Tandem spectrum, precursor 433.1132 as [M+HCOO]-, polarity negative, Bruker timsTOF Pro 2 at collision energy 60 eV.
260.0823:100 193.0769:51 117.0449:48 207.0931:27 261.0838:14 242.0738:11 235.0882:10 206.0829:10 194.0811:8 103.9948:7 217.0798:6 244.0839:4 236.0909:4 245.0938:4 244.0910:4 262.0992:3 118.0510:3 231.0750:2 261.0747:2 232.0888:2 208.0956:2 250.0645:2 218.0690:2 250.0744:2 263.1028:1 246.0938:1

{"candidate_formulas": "C19H15F3N4O2 (+0.7 ppm), C22H14F2N4O (+3.7 ppm), C11H14F2N10O4 (-4.5 ppm), C18H25FO4S2 (-7.3 ppm), C14H22F2O10 (-8.0 ppm); 157 CHNOPSFCl formulas within 10 ppm", "formula": "C19H15F3N4O2", "smiles": "O=C1CN(C(=O)c2ccc(-n3cnc4ccccc43)cc2)CN1CC(F)(F)F"}
